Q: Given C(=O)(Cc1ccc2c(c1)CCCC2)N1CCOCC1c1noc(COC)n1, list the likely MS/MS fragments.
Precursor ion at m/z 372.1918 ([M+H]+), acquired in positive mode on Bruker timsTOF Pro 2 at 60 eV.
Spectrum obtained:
| m/z | rel. int. |
|---|---|
| 67.054 | 4 |
| 77.038 | 3 |
| 79.054 | 5 |
| 86.060 | 91 |
| 91.054 | 13 |
| 103.054 | 2 |
| 105.070 | 18 |
| 115.054 | 7 |
| 116.061 | 4 |
| 117.070 | 36 |
| 128.063 | 3 |
| 129.070 | 5 |
| 130.078 | 20 |
| 143.086 | 5 |
| 145.102 | 100 |
